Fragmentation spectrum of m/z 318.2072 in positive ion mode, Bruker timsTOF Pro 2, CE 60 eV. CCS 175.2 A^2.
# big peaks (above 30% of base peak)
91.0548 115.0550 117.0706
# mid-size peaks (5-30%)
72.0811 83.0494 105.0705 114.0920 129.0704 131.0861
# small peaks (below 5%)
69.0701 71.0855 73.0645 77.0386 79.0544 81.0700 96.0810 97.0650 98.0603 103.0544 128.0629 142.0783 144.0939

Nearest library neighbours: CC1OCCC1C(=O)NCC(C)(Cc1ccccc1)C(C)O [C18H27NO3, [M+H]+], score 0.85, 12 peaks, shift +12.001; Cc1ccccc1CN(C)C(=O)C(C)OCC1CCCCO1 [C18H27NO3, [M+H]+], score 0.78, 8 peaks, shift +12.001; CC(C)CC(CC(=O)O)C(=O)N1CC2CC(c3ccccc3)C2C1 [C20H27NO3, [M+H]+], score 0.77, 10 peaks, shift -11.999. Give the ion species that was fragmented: [M+H]+. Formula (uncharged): C19H27NO3. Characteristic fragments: 91.0548 = benzyl/tropylium. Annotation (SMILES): c1ccccc1C1CC(C)(C)CN1C(=O)CC(C)(C)CC(=O)O.
